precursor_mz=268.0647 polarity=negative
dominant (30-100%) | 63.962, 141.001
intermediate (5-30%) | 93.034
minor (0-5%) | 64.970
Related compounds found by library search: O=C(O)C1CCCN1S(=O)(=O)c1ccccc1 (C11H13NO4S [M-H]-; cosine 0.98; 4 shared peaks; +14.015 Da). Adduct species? [M-H]-. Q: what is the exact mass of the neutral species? 269.0722. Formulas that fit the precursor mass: C12H15NO4S (-0.8 ppm), C10H9F2N5O2 (-1.7 ppm), C7H16ClN5O2S (+2.4 ppm), C13H8FN5O (+2.6 ppm), C13H16FNS2 (+4.3 ppm); 10 CHNOPSFCl formulas within 5 ppm. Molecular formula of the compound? C12H15NO4S. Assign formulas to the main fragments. 141.001 C6H5O2S-, 93.034 C6H5O-, 64.970 HO2S-, 63.962 O2S-. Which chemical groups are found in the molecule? carboxylic acid, sulfonamide, benzene ring, piperidine. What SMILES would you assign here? O=C(O)C1CCCCN1S(=O)(=O)c1ccccc1. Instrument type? Orbitrap ID-X. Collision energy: NCE 60.
